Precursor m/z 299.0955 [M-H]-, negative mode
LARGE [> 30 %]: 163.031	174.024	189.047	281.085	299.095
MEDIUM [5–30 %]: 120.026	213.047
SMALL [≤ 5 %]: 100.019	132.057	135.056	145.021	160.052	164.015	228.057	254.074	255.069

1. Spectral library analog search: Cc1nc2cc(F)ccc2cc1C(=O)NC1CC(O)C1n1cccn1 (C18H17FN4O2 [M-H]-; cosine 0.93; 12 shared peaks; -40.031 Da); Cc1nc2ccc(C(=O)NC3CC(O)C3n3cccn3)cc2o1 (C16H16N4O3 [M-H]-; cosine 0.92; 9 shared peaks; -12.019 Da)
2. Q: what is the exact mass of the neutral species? 300.1023
3. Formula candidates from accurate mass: C16H17N2O2P (0.0 ppm), C15H13FN4O2 (+1.7 ppm), C18H20S2 (+7.1 ppm); 42 CHNOPSFCl formulas within 10 ppm
4. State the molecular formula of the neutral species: C15H13FN4O2
5. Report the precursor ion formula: C15H12FN4O2-
6. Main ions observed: 281.085 C15H10FN4O-; 189.047 C10H6FN2O-; 174.024 C9H3FN2O-; 163.031 C8H4FN2O-; 120.026 C7H3FN-
7. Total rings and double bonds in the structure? 11
8. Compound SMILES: N#Cc1cc(C(=O)NC2CC(O)C2n2cccn2)ccc1F
9. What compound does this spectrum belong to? 3-cyano-4-fluoro-N-[(1S,2R,3R)-3-hydroxy-2-(1H-pyrazol-1-yl)cyclobutyl]benzamide
10. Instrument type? Bruker timsTOF Pro 2
11. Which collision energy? 20 eV
12. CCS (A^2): 166.5
